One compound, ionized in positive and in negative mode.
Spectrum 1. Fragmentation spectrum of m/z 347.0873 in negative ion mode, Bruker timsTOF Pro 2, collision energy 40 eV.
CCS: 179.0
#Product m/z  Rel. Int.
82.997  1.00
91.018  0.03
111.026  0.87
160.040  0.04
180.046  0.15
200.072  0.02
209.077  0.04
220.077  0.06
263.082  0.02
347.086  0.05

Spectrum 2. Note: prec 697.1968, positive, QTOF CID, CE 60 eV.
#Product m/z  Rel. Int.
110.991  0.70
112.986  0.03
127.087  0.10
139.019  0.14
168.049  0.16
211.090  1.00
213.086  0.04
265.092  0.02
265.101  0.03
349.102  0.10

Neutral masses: 348.0946 from 347.0873 as [M-H]-, 348.0948 from 697.1968 as [2M+H]+.
- What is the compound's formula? C17H17FN2O3S
- What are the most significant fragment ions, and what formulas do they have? from the [M-H]- precursor, 220.077 C12H11FNO2-; 180.046 C9H7FNO2-; 160.040 C9H6NO2-; 111.026 C6H4FO-; 82.997 C4H3S-
- What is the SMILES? O=C(c1cccs1)N1CCCN(C(=O)c2c(O)cccc2F)CC1
